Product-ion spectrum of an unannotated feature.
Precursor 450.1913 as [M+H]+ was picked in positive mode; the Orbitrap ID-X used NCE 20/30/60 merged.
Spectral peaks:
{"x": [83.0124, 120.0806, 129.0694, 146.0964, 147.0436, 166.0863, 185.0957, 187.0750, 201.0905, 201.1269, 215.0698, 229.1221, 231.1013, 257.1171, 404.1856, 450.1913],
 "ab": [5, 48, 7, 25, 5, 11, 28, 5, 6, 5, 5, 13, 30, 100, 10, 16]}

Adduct [M+H]+ -> M = 450.1913 - 1.0073 = 449.1840 Da
88 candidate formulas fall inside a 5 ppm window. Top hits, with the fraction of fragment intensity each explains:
C26H27NO6 +0.4 ppm, 100%
C19H27N7O4S -1.1 ppm, 100%
C23H28FNO7 -2.1 ppm, 100%
Fragment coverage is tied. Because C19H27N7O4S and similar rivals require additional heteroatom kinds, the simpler C26H27NO6 is chosen (+0.4 ppm; RDBE 14).
Sub-formulas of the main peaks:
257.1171 C16H17O3+, loss of C10H11NO3
231.1013 C14H15O3+, loss of C12H13NO3
229.1221 C15H17O2+, loss of C11H11NO4
185.0957 C13H13O+, loss of C13H15NO5
166.0863 C9H12NO2+, loss of C17H16O4
146.0964 C10H12N+, loss of C16H16O6
120.0806 C8H10N+, loss of C18H18O6; phenylalanine immonium
Substructure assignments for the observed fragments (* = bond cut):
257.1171 *C(C)Oc1ccc2c3c(c(=O)oc2c1C)CCCC3
231.1013 *Oc1ccc2c3c(c(=O)oc2c1C)CCCC3
166.0863 *NC(Cc1ccccc1)C(=O)O
120.0806 *NC(*)Cc1ccccc1
Confirmed: Cc1c(OC(C)C(=O)NC(Cc2ccccc2)C(=O)O)ccc2c3c(c(=O)oc12)CCCC3 (C26H27NO6).
Any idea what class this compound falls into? Carboxylic acids and derivatives / Amino acids, peptides, and analogues
